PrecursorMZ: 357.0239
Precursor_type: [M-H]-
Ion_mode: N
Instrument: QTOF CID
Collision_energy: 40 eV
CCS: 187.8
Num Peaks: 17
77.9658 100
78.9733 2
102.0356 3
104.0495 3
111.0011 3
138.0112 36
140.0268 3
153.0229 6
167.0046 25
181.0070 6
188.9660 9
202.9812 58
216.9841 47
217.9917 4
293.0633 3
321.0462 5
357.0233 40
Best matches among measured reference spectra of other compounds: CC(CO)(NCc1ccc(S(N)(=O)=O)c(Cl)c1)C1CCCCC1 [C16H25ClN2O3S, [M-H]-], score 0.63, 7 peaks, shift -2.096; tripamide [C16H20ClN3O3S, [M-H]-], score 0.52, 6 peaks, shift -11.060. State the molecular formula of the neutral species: C15H16Cl2N2O2S. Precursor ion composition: C15H15Cl2N2O2S-. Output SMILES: CC(NCc1ccc(S(N)(=O)=O)c(Cl)c1)c1cccc(Cl)c1.
